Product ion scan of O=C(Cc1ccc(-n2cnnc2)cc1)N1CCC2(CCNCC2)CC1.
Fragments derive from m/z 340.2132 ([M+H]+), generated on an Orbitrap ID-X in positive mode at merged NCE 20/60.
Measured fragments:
major (over 30%): 340.2129	186.0663	138.1277	159.0791 | moderate (5 to 30%): 131.0604	155.1543	313.2026 | minor (up to 5%): 158.0713	70.0650	90.0464	126.1277	112.1121
